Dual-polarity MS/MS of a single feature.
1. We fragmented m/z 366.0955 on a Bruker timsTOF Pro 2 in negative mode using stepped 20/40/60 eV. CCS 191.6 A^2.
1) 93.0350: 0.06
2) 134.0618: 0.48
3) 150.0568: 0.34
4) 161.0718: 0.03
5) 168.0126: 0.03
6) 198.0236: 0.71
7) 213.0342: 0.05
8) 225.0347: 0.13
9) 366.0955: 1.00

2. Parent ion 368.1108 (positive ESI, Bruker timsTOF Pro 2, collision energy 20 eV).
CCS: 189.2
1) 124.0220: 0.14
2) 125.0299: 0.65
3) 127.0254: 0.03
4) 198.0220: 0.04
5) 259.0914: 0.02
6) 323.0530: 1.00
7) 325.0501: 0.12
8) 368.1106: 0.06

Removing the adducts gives 367.1028 from 366.0955 as [M-H]-; 367.1035 from 368.1108 as [M+H]+.
Determine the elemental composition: C16H21N3O3S2
Major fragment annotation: from the [M+H]+ precursor, 323.0530 C14H15N2O3S2+; 198.0220 C8H8NO3S+; 125.0299 C6H7NS+; 124.0220 C6H6NS+
Annotated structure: N(C)(C)C(CNS(=O)(=O)c1ccc(C(=O)NC)cc1)c1cccs1
